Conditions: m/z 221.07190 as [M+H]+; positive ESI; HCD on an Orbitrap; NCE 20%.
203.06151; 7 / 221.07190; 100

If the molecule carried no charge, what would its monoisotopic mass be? 220.0648
Possible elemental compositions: C11H9FN2O2 (-0.8 ppm), C8H13ClF4 (+2.0 ppm), C12H13O2P (-3.1 ppm), C13H13ClO (-3.9 ppm), C14H8N2O (+4.4 ppm); 6 CHNOPSFCl formulas within 5 ppm
What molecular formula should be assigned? C11H9FN2O2
Precursor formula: C11H10FN2O2+
Give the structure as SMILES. Cc1cc(F)ccc1-n1ccc(C(=O)O)n1
